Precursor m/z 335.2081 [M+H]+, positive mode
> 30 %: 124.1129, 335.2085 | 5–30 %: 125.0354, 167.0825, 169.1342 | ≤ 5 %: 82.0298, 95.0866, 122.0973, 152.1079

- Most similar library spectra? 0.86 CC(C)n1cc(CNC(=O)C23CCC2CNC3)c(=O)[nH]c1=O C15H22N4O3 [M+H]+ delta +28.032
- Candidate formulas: C17H26N4O3 (+1.0 ppm), C15H28F2N4S (+1.6 ppm), C16H30O7 (+5.0 ppm); 20 CHNOPSFCl formulas within 10 ppm
- Predicted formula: C17H26N4O3
- What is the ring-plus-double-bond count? 7
- Groups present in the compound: amide, secondary amine, pyrrolidine, pyrimidine
- Candidate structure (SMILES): CC(C)n1cc(CNC(=O)C23CCCCC2NCC3)c(=O)[nH]c1=O
- MS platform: Bruker timsTOF Pro 2
- Energy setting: 20/40/60 eV combined
- CCS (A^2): 187.3
